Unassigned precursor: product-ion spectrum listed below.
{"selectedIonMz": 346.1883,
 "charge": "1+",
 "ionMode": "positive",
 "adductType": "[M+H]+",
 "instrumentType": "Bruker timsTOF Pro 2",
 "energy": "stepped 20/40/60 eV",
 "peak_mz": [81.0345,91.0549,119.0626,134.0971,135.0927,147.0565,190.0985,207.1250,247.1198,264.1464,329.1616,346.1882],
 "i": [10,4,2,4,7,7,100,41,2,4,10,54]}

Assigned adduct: [M+H]+. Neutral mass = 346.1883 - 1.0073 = 345.1810 Da.
A 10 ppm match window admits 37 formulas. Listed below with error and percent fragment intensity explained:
C17H23N5O3 +2.7 ppm, 99%
C11H24N9O2P +5.7 ppm, 100%
C12H21F2N9O -7.8 ppm, 94%
C15H22F3N5O +9.8 ppm, 100%
Tie-break: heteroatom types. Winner C17H23N5O3 (+2.7 ppm, RDBE 9); runner-up C11H24N9O2P needs more element kinds.
Key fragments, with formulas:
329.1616 C17H21N4O3+, loss of ammonia (H3N)
207.1250 C10H15N4O+, loss of C7H9NO2
190.0985 C10H12N3O+, loss of C7H12N2O2
147.0565 C8H7N2O+, loss of C9H17N3O2
81.0345 C5H5O+, loss of C12H19N5O2
Solution: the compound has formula C17H23N5O3 and SMILES CN(Cc1ccco1)C(=O)CN1CCCC(c2cc(C(N)=O)[nH]n2)C1.
